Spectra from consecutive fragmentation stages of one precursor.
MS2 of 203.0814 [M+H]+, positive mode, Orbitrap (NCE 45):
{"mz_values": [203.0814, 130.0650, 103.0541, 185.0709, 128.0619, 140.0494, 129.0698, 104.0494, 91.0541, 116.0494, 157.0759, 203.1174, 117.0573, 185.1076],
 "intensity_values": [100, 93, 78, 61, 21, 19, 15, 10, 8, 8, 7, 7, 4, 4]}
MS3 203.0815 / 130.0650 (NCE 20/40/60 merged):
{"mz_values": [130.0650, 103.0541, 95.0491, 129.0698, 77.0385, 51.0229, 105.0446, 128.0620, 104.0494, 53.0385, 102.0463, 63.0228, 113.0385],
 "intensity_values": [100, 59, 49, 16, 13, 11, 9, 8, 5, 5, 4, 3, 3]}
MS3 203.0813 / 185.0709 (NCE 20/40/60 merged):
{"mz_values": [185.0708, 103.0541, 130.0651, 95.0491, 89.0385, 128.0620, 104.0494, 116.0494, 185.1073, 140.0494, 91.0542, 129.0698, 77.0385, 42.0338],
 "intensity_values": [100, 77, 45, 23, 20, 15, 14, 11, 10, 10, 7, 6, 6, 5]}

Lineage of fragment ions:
C11H11N2O2+, minus H2O gives C11H9N2O+
Formula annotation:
C11H10N2O2
2D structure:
Cc1c(-c2ccccc2)n[nH]c1C(=O)O
